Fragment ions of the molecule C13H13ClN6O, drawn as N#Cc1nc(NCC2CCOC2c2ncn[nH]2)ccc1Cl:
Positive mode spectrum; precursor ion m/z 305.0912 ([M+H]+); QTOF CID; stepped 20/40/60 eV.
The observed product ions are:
305.0918 <52>  166.0172 <96>
155.0015 <2>  152.0823 <27>
140.0823 <86>  139.0064 <13>
136.9905 <35>  134.0719 <6>
124.0875 <5>  122.0718 <100>
120.0561 <6>  111.9956 <6>
110.0719 <5>  109.9798 <5>
107.0483 <5>  101.0140 <5>
95.0611 <13>  83.0492 <5>
82.0408 <6>  78.0346 <11>
Ion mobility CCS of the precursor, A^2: 164.8
